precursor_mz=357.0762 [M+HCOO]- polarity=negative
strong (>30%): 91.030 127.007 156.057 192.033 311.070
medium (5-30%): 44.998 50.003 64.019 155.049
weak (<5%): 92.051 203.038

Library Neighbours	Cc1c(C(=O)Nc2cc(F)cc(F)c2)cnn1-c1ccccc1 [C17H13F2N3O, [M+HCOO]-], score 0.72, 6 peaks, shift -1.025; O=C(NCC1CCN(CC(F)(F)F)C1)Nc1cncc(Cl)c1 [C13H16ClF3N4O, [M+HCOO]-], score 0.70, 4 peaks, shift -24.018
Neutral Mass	312.0778
Candidate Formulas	C16H13ClN4O (+0.7 ppm), C12H14FN4O3P (-2.4 ppm), C14H12N6OS (-4.3 ppm); 32 CHNOPSFCl formulas within 5 ppm
Formula	C16H13ClN4O
Fragments	311.070 C16H12ClN4O-, 192.033 C9H7ClN3-, 156.057 C9H6N3-, 92.051 C6H6N-, 91.030 C5H3N2-, 64.019 C4H2N-
Smiles	Cc1c(C(=O)Nc2ccccc2)cnn1-c1cccnc1Cl
Instrument	Orbitrap ID-X, MSn scans merged into one pseudo-MS2
Collision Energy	NCE 15/20/40/60 merged
